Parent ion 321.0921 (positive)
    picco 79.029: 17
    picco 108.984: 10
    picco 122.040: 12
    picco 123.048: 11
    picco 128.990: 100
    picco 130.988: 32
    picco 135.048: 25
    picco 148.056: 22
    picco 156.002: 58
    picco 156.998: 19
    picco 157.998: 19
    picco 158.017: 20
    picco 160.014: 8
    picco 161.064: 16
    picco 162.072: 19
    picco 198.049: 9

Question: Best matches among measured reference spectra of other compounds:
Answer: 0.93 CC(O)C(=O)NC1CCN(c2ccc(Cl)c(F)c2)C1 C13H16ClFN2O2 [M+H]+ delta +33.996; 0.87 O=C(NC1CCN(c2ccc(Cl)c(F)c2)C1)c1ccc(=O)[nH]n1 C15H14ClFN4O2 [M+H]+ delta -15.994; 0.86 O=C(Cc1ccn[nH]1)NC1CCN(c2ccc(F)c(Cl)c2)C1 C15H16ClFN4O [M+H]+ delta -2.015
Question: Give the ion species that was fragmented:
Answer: [M+H]+
Question: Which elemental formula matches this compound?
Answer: C15H14ClFN4O
Question: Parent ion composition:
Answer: C15H15ClFN4O+
Question: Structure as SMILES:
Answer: O=C(NC1CCN(c2ccc(Cl)c(F)c2)C1)c1cnccn1
Question: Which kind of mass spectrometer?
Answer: Bruker timsTOF Pro 2
Question: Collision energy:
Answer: 60 eV
Question: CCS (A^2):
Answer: 171.2
